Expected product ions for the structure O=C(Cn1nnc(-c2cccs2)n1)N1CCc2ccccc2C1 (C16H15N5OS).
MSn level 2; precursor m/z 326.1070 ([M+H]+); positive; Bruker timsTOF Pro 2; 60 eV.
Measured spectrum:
strong (>30%): 105.070 [C8H9+] 115.055 [C9H7+] 117.058 [C8H7N+] 130.065 [C9H8N+] 132.081 [C9H10N+] 146.097 [C10H12N+]
medium (5-30%): 77.039 [C6H5+] 79.054 [C6H7+] 91.054 [C7H7+] 103.055 [C8H7+] 117.070 [C9H9+] 119.086 [C9H11+] 128.063 129.070 142.065 [C10H8N+] 144.081 [C10H10N+]
Collision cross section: 181.7
